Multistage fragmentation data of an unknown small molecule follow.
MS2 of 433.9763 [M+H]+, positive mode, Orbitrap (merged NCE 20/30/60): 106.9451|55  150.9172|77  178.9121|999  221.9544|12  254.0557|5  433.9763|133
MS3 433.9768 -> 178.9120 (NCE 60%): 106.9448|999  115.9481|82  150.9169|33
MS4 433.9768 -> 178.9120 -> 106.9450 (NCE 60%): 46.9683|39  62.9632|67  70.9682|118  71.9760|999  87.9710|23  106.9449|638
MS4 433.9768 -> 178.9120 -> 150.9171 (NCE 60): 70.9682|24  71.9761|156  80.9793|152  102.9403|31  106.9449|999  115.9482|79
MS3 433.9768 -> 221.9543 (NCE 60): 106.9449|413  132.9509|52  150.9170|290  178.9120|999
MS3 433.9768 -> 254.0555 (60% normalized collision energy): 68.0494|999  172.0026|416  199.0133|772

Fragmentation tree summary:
C16H12Cl2F2N3OS2+ -(C11H11F2N3S)-> C5HCl2OS+ -(CO)-> C4HCl2S+
C16H12Cl2F2N3OS2+ -(C9H6F2N2S)-> C7H6Cl2NOS+
C16H12Cl2F2N3OS2+ -(C5H2Cl2OS)-> C11H10F2N3S+
So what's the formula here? C16H11Cl2F2N3OS2
Best-matching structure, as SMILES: O=C(c1cc(Cl)sc1Cl)N1CCN(c2nc3c(F)cc(F)cc3s2)CC1
